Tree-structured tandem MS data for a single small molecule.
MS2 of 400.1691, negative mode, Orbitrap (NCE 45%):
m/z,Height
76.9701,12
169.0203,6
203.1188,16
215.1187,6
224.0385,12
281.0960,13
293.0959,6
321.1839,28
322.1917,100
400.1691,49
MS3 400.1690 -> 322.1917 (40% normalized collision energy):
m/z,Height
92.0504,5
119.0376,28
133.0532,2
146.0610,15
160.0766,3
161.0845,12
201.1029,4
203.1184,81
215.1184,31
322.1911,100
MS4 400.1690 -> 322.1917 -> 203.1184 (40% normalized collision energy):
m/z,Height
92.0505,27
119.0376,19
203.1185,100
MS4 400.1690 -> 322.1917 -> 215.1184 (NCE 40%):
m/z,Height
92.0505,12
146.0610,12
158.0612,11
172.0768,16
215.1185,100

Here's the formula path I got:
C21H26N3O3S- -(CH2O2S)-> C20H24N3O- -(C8H9N)-> C12H15N2O-
C21H26N3O3S- -(CH2O2S)-> C20H24N3O- -(C7H9N)-> C13H15N2O-
- Which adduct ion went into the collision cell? [M-H]-
- Write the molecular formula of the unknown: C21H27N3O3S
- Putative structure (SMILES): Cc1cccc(CCN2CCC(C(=O)c3ccc(NS(C)(=O)=O)cc3)CC2)n1
